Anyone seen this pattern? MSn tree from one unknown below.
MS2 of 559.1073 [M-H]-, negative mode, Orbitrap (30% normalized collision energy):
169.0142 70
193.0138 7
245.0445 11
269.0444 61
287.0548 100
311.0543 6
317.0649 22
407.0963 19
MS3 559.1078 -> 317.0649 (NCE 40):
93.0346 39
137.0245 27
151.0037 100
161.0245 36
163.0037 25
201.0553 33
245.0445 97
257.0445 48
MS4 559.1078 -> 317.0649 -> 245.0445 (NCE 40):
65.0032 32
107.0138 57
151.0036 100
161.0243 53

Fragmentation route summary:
C26H23O14- -(C10H10O7)-> C16H13O7- -(C3H4O2)-> C13H9O5-
{"formula": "C26H24O14", "class": "Organic oxygen compounds > Organooxygen compounds > Carbohydrates and carbohydrate conjugates", "smiles": "O=C(OC1C(c2c(O)cc(O)c(C(=O)c3ccc(O)cc3)c2O)OC(CO)C(O)C1O)c1cc(O)c(O)c(O)c1"}
